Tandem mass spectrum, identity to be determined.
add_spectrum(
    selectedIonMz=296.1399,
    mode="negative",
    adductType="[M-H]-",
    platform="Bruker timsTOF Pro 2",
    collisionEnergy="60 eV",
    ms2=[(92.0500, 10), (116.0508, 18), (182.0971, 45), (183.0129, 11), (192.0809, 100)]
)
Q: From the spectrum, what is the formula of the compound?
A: C17H19N3O2
Q: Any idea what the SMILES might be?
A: CNC(=O)NC(=O)CNc1ccccc1Cc1ccccc1
